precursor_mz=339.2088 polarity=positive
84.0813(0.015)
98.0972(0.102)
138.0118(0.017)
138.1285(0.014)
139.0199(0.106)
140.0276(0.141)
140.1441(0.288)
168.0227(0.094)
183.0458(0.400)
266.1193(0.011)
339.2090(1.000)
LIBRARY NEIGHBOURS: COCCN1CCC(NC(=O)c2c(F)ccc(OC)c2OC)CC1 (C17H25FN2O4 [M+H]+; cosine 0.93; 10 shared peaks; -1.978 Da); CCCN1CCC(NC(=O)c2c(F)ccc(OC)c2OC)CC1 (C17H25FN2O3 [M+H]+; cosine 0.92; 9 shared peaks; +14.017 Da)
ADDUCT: [M+H]+
NEUTRAL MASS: 338.2006
FORMULA: C18H27FN2O3
FRAGMENTS: 183.0458 C9H8FO3+, 140.1441 C9H18N+, 140.0276 C7H5FO2+
SMILES: CCCCN1CCC(NC(=O)c2c(F)ccc(OC)c2OC)CC1
NAME: N-(1-butylpiperidin-4-yl)-6-fluoro-2,3-dimethoxybenzamide
INSTRUMENT: Bruker timsTOF Pro 2
COLLISION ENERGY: stepped 20/40/60 eV
CCS: 180.0
